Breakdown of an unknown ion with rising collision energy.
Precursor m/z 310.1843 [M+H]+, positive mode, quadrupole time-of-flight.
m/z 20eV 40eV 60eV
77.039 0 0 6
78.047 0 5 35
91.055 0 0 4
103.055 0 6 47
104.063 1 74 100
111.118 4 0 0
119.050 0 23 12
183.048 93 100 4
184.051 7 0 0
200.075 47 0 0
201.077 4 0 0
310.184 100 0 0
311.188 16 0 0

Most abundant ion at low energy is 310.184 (C17H28NO2S+); at high energy it is 104.063 (C8H8+).
What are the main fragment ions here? 200.075 C9H14NO2S+, 183.048 C9H11O2S+, 104.063 C8H8+, 103.055 C8H7+, 78.047 C6H6+
Proposed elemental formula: C17H27NO2S
Which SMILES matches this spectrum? CC1CC(C)(C)CC1NCc1cccc(CS(C)(=O)=O)c1
